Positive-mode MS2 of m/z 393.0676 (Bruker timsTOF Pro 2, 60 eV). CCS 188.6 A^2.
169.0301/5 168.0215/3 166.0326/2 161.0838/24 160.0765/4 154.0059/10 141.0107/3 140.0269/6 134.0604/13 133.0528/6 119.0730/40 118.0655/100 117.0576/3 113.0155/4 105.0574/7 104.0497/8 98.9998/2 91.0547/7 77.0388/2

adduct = [M+H]+
formula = C18H17ClN2O4S
precursor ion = C18H18ClN2O4S+
fragments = 154.0059 C7H5ClNO+; 134.0604 C8H8NO+; 119.0730 C8H9N+; 118.0655 C8H8N+; 104.0497 C7H6N+
diagnostic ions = 91.0547 = benzyl/tropylium
name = 1-{5-[(8-chloro-3,4-dihydro-2H-1,4-benzoxazin-4-yl)sulfonyl]-2,3-dihydro-1H-indol-1-yl}ethan-1-one
smiles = CC(=O)N1CCc2cc(S(=O)(=O)N3CCOc4c(Cl)cccc43)ccc21
